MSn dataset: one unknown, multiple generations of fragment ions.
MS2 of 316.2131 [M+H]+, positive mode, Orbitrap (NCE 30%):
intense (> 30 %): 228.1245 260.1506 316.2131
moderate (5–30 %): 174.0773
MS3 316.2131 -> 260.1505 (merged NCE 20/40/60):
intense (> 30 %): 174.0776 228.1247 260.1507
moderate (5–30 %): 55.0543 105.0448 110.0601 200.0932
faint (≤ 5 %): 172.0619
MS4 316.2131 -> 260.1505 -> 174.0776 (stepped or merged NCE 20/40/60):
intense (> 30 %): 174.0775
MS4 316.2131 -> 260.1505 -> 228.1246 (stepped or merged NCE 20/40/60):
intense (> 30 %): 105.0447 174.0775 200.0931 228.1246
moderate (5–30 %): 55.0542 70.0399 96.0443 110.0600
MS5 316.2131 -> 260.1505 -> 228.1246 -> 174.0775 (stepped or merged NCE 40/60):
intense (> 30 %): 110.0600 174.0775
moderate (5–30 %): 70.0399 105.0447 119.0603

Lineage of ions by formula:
C17H26N5O+ -(C4H8)-> C13H18N5O+ -(C5H10O)-> C8H8N5+
C17H26N5O+ -(C4H8)-> C13H18N5O+ -(CH4O)-> C12H14N5+ -(C4H6)-> C8H8N5+
Chemical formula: C17H25N5O. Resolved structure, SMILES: c1(-c2ccccn2)nnc(N2CCC(OC)CC2)n1CC(C)C.
